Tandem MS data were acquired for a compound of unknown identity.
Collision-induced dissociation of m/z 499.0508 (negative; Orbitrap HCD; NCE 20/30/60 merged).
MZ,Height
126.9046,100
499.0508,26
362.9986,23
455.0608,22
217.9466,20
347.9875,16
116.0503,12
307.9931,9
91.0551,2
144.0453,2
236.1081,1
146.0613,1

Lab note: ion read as [M-H]-, so M = 499.0508 + 1.0073 = 500.0581 Da.
Elemental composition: C23H21IN2O3, -3.2 ppm, RDBE 14.
The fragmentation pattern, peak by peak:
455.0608 C22H20IN2O-, loss of carbon dioxide (CO2)
362.9986 C15H12IN2O-, loss of C8H8O2
347.9875 C15H11INO-, loss of C8H9NO2
217.9466 C6H5IN-, loss of C17H15NO3
126.9046 I-, loss of C23H20N2O3; iodide
The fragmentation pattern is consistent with C(NC(Cc1ccccc1)C(=O)Nc1ccc(I)cc1C(=O)O)c1ccccc1, formula C23H21IN2O3.
